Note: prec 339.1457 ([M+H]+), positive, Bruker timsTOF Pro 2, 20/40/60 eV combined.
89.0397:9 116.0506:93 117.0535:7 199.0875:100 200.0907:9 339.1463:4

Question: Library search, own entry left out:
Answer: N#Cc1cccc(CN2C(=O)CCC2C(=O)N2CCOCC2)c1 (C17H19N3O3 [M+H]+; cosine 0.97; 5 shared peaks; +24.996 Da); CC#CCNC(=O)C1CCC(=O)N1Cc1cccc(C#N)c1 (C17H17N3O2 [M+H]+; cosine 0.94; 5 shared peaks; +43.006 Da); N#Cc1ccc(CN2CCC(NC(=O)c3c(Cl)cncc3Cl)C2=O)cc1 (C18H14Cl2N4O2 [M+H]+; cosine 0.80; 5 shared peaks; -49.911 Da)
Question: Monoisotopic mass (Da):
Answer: 338.1379
Question: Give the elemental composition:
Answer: C18H18N4O3
Question: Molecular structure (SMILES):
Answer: N#Cc1cccc(CN2C(=O)CCC2c2nc(C3CCOC3)no2)c1
